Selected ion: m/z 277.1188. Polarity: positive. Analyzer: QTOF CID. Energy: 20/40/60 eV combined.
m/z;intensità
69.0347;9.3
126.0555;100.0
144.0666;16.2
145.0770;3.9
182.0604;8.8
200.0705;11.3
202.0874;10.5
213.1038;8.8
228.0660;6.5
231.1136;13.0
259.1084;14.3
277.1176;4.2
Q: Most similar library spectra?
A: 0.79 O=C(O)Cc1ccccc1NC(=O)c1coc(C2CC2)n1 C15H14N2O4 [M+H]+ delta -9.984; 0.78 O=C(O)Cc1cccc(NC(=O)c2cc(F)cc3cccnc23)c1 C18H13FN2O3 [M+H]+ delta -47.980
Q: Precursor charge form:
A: [M+H]+
Q: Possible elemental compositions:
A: C14H22ClFS (+0.2 ppm), C14H16N2O4 (+1.9 ppm), C7H13F5N6 (-2.4 ppm), C12H21O5P (-4.1 ppm); 24 CHNOPSFCl formulas within 10 ppm
Q: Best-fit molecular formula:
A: C14H16N2O4
Q: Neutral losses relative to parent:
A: H2O (water) to 259.1084; CH2O2 (formic acid (or H2O + CO)) to 231.1136
Q: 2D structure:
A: CNC(=O)C1(C(=O)Nc2cccc(CC(=O)O)c2)CC1
